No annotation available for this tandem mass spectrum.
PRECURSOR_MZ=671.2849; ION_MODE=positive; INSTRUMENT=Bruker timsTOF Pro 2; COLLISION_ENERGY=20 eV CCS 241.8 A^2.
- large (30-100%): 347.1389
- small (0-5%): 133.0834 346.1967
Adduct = [2M+Na]+
Formula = C19H20N2O3
Groups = amide, lactam, benzene ring
Smiles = CC(CNC(=O)c1ccc2c(c1)C(=O)NCCO2)c1ccccc1
Name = 5-oxo-N-(2-phenylpropyl)-2,3,4,5-tetrahydro-1,4-benzoxazepine-7-carboxamide
